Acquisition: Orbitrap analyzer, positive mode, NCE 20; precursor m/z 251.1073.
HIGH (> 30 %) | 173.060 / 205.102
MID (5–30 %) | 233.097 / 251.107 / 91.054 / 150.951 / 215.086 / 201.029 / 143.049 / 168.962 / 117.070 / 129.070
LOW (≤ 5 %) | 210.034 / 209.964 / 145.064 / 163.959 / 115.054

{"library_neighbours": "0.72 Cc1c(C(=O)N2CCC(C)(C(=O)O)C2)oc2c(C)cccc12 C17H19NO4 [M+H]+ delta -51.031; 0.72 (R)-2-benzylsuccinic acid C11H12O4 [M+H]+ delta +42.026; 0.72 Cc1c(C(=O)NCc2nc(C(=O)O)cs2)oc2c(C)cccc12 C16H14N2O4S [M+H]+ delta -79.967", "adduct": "[M+H]+", "candidate_formulas": "C9H16ClFN4O (+1.4 ppm), C17H14O2 (+2.6 ppm), C7H12F2N6O2 (+4.2 ppm); 10 CHNOPSFCl formulas within 5 ppm", "formula": "C17H14O2", "rdbe": "11", "np_class": "Shikimates and Phenylpropanoids / Diazotetronic acids and derivatives / Pulvinones", "groups": "lactone, benzene ring", "smiles": "C1OC(=O)C(Cc2ccccc2)=C1c1ccccc1", "name": "Ralfuranone L"}
